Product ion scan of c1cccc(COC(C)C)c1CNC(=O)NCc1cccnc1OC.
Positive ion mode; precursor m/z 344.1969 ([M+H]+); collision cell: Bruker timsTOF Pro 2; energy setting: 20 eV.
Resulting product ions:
tall: 120.081 284.140
medium: 122.061 180.139
short: 92.050 121.065 139.087 164.071 165.067 344.196
Collision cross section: 178.9
